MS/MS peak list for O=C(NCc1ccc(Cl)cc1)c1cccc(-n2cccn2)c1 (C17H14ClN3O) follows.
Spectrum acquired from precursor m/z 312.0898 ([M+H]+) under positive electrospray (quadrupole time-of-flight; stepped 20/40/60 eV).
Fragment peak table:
{125.016[100%]|312.090[18%]|89.039[12%]|171.055[6%]|99.000[5%]}
